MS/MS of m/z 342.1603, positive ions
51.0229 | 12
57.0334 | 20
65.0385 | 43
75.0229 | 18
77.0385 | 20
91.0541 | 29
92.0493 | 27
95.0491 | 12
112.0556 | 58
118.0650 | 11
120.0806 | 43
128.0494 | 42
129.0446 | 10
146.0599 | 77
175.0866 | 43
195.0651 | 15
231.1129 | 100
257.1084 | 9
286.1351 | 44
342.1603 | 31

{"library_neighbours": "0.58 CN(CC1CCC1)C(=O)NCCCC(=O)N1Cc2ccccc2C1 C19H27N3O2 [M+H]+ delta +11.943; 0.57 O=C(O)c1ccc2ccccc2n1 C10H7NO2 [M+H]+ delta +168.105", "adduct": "[M+H]+", "neutral_mass": "341.1540", "candidate_formulas": "C9H18F3N9O2 (-1.6 ppm), C19H20FN3O2 (-2.7 ppm), C21H24ClNO (-4.7 ppm); 24 CHNOPSFCl formulas within 5 ppm", "formula": "C19H20FN3O2", "fragments": "286.1351 C16H17FN3O+, 231.1129 C13H15N2O2+, 175.0866 C10H11N2O+, 146.0599 C9H8NO+, 128.0494 C9H6N+, 120.0806 C8H10N+, 112.0556 C6H7FN+, 91.0541 C7H7+", "diagnostic_ions": "91.0541 = benzyl/tropylium, 77.0385 = phenyl", "smiles": "CCC(=O)N1CCc2ccc(NC(=O)Nc3ccccc3F)cc2C1", "instrument": "Orbitrap ID-X, MSn scans merged into one pseudo-MS2", "collision_energy": "NCE 20/30/40/60 merged"}
